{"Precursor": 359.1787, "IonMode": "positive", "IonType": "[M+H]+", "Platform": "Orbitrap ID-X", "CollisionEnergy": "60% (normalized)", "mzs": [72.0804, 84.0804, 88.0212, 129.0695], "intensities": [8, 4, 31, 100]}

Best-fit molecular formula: C20H26N2O2S
Can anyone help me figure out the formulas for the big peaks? 129.0695 C10H9+; 88.0212 C3H6NS+; 84.0804 C5H10N+; 72.0804 C4H10N+
Annotated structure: O=C(C1CSCN1C(=O)CC1CCc2ccccc2C1)N1CCCC1
